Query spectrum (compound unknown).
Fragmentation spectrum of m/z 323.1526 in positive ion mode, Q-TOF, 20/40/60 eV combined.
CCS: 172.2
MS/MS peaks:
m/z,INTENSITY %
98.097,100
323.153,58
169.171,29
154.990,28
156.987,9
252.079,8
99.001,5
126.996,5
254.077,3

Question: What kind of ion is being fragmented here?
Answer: [M+H]+
Question: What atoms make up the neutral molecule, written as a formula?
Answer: C17H23ClN2O2
Question: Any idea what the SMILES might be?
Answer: O=C(c1ccc(Cl)cc1O)N1CCCC(N2CCCC2)CC1
